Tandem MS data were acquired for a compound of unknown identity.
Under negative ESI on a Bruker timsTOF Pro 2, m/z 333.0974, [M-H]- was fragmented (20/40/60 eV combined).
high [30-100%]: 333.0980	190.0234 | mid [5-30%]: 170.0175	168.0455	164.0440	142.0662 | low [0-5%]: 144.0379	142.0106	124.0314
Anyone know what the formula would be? C16H13F3N4O
Elucidated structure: Cc1c(C(F)(F)F)n[nH]c1NC(=O)Cc1cnc2ccccc2c1
